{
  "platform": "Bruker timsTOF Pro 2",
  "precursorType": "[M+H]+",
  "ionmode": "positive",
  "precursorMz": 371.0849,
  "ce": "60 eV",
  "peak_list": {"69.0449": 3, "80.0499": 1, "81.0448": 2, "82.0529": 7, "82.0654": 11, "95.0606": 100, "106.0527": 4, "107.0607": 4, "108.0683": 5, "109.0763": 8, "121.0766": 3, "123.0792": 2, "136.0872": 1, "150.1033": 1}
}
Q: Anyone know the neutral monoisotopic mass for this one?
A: 370.0769
Q: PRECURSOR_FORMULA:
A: C14H19N4O4S2+
Q: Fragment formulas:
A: 109.0763 C6H9N2+, 108.0683 C6H8N2+, 107.0607 C6H7N2+, 106.0527 C6H6N2+, 95.0606 C5H7N2+, 82.0654 C5H8N+, 82.0529 C4H6N2+, 69.0449 C3H5N2+
Q: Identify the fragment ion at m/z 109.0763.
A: C6H9N2+
Q: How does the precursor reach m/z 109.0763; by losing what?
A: C8H10N2O4S2
Q: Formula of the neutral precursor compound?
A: C14H18N4O4S2
Q: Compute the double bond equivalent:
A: 8
Q: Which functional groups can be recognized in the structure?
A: sulfonamide; benzene ring; piperidine; imidazole
Q: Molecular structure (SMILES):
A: NS(=O)(=O)c1cccc(S(=O)(=O)N2CCC(c3ncc[nH]3)CC2)c1
Q: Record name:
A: 3-{[4-(1H-imidazol-2-yl)piperidin-1-yl]sulfonyl}benzene-1-sulfonamide
